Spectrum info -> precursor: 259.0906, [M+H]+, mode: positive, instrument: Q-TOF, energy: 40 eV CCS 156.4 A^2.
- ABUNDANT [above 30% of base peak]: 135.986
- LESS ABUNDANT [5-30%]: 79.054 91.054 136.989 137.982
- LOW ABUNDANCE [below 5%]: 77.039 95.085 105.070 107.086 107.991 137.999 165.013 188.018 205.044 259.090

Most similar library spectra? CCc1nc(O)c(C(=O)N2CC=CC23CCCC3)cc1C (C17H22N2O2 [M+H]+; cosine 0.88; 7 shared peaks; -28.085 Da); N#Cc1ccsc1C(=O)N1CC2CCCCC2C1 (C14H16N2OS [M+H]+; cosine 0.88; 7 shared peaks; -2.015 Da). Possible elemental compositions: C6H16ClFN6S (+1.4 ppm), C14H14N2OS (+2.5 ppm), C13H19ClOS (-4.6 ppm), C6H18N4O3S2 (+5.0 ppm); 27 CHNOPSFCl formulas within 10 ppm. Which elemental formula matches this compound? C14H14N2OS. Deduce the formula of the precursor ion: C14H15N2OS+. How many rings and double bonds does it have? 9. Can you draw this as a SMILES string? N#Cc1ccsc1C(=O)N1CC2CC=CCC2C1.
